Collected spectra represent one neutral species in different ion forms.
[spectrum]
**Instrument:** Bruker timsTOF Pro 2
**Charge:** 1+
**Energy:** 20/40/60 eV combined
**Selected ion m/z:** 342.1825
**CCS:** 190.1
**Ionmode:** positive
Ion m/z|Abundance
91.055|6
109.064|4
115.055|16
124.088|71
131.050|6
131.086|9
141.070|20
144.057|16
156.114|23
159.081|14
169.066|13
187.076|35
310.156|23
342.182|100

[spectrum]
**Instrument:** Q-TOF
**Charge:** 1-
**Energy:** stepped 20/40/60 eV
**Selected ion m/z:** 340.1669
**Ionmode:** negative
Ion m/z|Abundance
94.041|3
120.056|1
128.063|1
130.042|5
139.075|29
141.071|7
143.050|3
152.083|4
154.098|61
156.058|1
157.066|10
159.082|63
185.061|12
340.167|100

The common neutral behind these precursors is 341.1752 from 342.1825 as [M+H]+, 341.1742 from 340.1669 as [M-H]-.
Molecular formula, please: C19H23N3O3. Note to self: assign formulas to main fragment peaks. from the [M+H]+ precursor, 310.156 C18H20N3O2+, 187.076 C12H11O2+, 156.114 C7H14N3O+, 141.070 C11H9+, 124.088 C6H10N3+. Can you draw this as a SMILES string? COCCc1cc(NC(=O)C2CC23CCOc2ccccc23)n(C)n1.
